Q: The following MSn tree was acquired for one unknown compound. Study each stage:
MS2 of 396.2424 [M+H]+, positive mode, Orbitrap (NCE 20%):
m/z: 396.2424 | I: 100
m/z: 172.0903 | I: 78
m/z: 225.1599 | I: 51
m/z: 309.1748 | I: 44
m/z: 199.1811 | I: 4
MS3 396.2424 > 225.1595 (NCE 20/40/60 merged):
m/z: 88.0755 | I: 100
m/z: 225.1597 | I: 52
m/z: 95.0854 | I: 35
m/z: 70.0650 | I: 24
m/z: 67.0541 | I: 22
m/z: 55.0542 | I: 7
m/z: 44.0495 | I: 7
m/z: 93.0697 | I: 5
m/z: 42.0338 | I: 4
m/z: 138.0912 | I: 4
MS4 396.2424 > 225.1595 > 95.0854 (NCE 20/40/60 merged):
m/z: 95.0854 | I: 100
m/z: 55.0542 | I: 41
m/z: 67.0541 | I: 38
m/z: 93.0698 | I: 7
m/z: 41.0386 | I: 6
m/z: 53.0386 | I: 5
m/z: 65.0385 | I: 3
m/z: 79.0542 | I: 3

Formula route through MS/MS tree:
C19H34N5O2S+ -(C7H13N3S)-> C12H21N2O2+ -(C5H10N2O2)-> C7H11+
Q: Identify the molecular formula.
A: C19H33N5O2S
Q: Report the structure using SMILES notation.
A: CC(C)(C)c1nnc(CNC(=O)NCC2(N3CCOCC3)CCCCC2)s1
